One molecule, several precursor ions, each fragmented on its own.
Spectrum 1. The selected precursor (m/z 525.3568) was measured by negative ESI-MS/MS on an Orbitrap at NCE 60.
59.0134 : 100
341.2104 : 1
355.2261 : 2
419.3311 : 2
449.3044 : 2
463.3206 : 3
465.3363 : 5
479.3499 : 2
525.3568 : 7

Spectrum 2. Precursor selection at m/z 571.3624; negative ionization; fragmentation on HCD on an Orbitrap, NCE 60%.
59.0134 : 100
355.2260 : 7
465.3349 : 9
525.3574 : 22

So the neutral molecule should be 526.3641 from 525.3568 as [M-H]-, 526.3642 from 571.3624 as [M+HCOO]-.
Q: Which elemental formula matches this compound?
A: C33H50O5
Q: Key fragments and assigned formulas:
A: from the [M-H]- precursor, 465.3363 C31H45O3-, 59.0134 C2H3O2-
Q: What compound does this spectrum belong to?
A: dehydropachymic acid
Q: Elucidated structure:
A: C=C(CCC(C(=O)O)C1C(O)CC2(C)C3=CCC4C(C)(CCC(OC(C)=O)C4(C)C)C3=CCC12C)C(C)C
